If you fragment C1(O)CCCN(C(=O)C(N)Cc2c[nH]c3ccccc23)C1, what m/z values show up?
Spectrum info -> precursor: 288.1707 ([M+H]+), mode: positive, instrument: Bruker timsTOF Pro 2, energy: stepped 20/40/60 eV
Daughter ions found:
High (> 30 %): m/z 84.081 [C5H10N+], 102.092 [C5H12NO+], 115.055 [C9H7+], 117.058 [C8H7N+], 128.071 [C6H10NO2+], 130.066 [C9H8N+], 132.081 [C9H10N+], 142.066 [C10H8N+], 159.092 [C10H11N2+], 271.145 [C16H19N2O2+]
Mid (5–30 %): m/z 170.061 [C11H8NO+], 288.171 [C16H22N3O2+]
